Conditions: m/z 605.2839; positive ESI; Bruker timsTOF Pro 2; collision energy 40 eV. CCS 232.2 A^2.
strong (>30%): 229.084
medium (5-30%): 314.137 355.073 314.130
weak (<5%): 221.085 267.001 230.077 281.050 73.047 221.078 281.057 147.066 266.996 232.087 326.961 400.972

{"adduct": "[2M+Na]+", "neutral_mass": "291.1471", "formula": "C16H21NO4", "fragments": "314.137 C16H21NNaO4+", "groups": "carboxylic acid; amide; methoxy; benzene ring", "smiles": "COc1cc(C2(C(=O)N(C)C(C)C(=O)O)CC2)ccc1C"}
